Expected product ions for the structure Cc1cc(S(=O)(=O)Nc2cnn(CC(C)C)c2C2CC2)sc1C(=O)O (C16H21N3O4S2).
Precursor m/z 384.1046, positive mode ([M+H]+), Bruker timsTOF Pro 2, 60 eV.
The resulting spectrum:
strong (>30%): 95.060 105.045 [C6H5N2+] 122.072 [C6H8N3+] 136.088 [C7H10N3+]
medium (5-30%): 68.050 81.046 107.048 119.061 [C7H7N2+]
Collision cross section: 188.8
